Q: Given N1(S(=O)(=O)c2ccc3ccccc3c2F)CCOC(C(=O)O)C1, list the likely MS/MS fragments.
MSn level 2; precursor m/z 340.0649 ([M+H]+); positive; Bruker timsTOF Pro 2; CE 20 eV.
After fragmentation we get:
m/z 84.045; relInt 22; ann C4H6NO+
m/z 86.060; relInt 2; ann C4H8NO+
m/z 145.045; relInt 7; ann C10H6F+
m/z 193.012; relInt 45; ann C10H6FOS+
m/z 209.007; relInt 19; ann C10H6FO2S+
m/z 294.060; relInt 100; ann C14H13FNO3S+
CCS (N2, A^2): 167.6
